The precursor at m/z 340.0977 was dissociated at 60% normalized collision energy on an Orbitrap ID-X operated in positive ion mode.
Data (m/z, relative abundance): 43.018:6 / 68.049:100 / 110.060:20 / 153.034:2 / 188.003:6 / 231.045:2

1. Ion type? [M+H]+
2. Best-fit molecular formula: C16H19Cl2N3O
3. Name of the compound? 1-(2,3-dichlorophenyl)-4-[(3,5-dimethyl-1,2-oxazol-4-yl)methyl]piperazine
4. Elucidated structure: C(c1c(C)noc1C)N1CCN(c2cccc(Cl)c2Cl)CC1
